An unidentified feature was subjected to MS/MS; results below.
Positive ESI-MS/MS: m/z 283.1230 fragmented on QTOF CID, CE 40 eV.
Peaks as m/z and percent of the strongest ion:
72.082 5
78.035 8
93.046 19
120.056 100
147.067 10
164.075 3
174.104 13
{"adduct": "[M+H]+", "formula": "C12H18N4O2S", "smiles": "CCS(=O)(=O)NC(c1nnc2ccccn12)C(C)C"}
